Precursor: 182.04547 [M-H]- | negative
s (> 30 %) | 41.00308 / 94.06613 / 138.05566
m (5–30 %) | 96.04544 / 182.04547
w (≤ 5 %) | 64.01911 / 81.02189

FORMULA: C8H9NO4
SMILES: c1(C)cc(O)cc(=O)n1CC(=O)O
INSTRUMENT: Orbitrap ID-X, MSn scans merged into one pseudo-MS2
COLLISION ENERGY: NCE 15/20/40/60 merged
